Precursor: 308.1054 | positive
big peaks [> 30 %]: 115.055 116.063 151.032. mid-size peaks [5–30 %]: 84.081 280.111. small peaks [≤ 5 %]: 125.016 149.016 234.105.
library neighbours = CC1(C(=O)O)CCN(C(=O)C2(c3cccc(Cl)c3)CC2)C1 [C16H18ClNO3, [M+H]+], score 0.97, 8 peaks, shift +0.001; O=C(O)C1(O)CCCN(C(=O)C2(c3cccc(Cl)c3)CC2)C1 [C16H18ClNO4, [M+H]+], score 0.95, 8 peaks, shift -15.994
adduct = [M+H]+
candidate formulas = C16H18ClNO3 (+2.0 ppm), C9H20F3N3OS2 (-6.1 ppm), C11H16ClF2N5O (-9.8 ppm), C14H17ClF3NO (+9.9 ppm); 46 CHNOPSFCl formulas within 10 ppm
formula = C16H18ClNO3
precursor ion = C16H19ClNO3+
fragments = 151.032 C9H8Cl+, 116.063 C9H8+, 115.055 C9H7+
smiles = CC1(C(=O)O)CCN(C(=O)C2(c3ccc(Cl)cc3)CC2)C1
instrument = Bruker timsTOF Pro 2
collision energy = 40 eV
ccs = 170.0
